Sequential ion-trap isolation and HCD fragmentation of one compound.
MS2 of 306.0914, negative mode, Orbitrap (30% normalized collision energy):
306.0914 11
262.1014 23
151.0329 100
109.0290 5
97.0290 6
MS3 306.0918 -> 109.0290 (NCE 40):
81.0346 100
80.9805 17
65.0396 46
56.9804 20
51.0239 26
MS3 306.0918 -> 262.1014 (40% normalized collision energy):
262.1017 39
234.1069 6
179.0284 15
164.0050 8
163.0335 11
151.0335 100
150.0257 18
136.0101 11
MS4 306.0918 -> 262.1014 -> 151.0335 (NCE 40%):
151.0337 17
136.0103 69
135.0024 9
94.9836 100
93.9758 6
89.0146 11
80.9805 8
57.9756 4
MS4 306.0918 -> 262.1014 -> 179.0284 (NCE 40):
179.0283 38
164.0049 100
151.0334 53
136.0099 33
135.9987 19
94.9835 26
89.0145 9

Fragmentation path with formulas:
C14H16N3O3S- -(C8H11N3OS)-> C6H5O2-
C14H16N3O3S- -(CO2)-> C13H16N3OS- -(C6H9NO)-> C7H7N2S-
C14H16N3O3S- -(CO2)-> C13H16N3OS- -(C5H9N)-> C8H7N2OS-
Adduct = [M-H]-
Formula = C14H17N3O3S
Smiles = C(=O)(O)CC1CCN(C(=O)c2cc3c(C)nn(C)c3s2)C1
